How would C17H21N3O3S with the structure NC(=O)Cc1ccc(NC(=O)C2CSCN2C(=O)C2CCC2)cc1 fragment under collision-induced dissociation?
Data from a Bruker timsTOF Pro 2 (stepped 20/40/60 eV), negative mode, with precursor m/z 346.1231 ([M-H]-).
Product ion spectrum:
84.9758|0.245 [C3HOS-] 96.0458|0.059 [C5H6NO-] 110.0247|0.109 124.0769|0.186 [C7H10NO-] 138.0565|0.079 [C7H8NO2-] 149.0722|0.590 [C8H9N2O-] 150.0561|0.075 [C8H8NO2-] 218.0936|0.515 [C11H12N3O2-] 231.1137|0.149 [C13H15N2O2-] 235.0549|0.504 [C11H11N2O2S-] 264.0816|0.395 [C12H14N3O2S-] 346.1233|1.000 [C17H20N3O3S-]
Collision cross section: 188.5
